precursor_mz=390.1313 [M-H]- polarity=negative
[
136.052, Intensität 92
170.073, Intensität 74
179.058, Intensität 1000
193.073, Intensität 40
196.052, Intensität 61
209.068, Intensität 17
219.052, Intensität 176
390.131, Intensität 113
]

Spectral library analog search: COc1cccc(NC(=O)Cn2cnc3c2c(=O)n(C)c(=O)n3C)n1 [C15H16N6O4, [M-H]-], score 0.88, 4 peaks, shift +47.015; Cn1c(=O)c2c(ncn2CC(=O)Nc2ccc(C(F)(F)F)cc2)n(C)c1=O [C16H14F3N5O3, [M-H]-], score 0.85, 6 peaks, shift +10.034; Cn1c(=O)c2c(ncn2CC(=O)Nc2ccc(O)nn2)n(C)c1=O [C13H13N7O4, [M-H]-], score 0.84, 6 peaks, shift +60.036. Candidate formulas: C24H19F2NO2 (+0.5 ppm), C19H17N7O3 (-1.8 ppm), C10H26ClN7O5S (-4.8 ppm); 62 CHNOPSFCl formulas within 5 ppm. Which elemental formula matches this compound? C19H17N7O3. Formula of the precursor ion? C19H16N7O3-. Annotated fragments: 219.052 C9H7N4O3-; 179.058 C7H7N4O2-; 136.052 C6H6N3O-. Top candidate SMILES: Cn1c(=O)c2c(ncn2CC(=O)Nc2ccc(-c3ccccc3)nn2)n(C)c1=O. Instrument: Orbitrap ID-X. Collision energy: NCE 30.
